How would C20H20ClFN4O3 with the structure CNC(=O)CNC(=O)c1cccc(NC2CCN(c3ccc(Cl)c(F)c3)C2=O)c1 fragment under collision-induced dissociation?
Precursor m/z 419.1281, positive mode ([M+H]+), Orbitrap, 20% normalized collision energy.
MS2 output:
349.0748/999
388.0857/362
360.0906/164
135.0438/54
175.0865/40
331.0655/37
317.0854/31
